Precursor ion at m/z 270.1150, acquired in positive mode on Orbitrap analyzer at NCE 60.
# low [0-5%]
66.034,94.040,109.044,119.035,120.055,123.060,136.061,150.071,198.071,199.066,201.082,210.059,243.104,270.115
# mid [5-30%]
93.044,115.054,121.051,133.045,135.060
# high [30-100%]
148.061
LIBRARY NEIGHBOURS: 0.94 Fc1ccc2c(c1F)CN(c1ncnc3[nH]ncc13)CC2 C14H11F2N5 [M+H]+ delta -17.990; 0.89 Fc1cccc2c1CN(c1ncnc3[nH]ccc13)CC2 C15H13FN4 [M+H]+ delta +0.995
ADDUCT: [M+H]+
FORMULA: C14H12FN5
GROUPS: benzene ring; pyrazole; pyrimidine; aryl fluoride
SMILES: Fc1cccc2c1CN(c1ncnc3[nH]ncc13)CC2
